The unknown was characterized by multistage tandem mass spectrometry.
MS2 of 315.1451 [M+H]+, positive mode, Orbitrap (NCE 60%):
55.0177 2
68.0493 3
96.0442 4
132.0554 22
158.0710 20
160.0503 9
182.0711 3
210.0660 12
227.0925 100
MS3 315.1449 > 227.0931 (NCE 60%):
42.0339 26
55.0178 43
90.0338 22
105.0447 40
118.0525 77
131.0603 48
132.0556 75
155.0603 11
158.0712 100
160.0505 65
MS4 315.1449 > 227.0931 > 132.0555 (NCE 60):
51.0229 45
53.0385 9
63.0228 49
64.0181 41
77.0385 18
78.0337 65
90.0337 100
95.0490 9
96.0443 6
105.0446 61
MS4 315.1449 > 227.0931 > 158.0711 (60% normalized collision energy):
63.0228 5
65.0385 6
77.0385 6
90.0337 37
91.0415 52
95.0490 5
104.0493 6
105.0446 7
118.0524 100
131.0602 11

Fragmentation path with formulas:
C16H19N4O3+ -(C4H8O2)-> C12H11N4O+
Q: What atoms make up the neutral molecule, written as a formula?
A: C16H18N4O3
Q: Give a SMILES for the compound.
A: CCOC(=O)CCc1c(C)[nH]n(-c2nc3ccccc3[nH]2)c1=O
